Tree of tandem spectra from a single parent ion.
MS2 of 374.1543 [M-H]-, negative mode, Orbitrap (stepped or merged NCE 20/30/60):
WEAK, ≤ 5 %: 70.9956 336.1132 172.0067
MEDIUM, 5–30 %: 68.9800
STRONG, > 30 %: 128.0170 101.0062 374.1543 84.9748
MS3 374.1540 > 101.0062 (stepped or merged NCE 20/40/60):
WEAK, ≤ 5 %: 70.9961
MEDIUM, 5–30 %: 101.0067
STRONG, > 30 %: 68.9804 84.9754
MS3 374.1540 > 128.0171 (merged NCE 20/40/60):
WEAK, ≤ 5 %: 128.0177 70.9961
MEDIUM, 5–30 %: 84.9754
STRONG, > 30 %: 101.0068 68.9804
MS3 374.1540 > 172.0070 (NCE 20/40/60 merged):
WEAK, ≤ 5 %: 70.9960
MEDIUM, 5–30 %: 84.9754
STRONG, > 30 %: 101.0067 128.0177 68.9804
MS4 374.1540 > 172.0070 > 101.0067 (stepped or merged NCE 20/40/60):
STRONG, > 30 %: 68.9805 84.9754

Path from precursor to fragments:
C19H24N3O3S- -(C14H18N2O2)-> C5H6NOS-
Q: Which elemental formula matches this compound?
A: C19H25N3O3S
Q: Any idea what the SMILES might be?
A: CCCN(CCC)C(=O)c1ccc(NC(=O)c2scnc2COC)cc1
